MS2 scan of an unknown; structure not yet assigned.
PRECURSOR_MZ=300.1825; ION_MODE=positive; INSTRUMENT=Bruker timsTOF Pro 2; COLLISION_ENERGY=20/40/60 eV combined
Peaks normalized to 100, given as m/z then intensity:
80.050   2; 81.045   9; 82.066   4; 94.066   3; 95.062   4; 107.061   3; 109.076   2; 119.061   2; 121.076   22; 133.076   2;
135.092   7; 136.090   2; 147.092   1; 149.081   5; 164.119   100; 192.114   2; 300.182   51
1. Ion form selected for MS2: [M+H]+
2. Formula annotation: C16H21N5O
3. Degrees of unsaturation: 9
4. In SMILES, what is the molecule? O=C(CN1CCCC(c2ccn[nH]2)C1)NCc1ccccn1
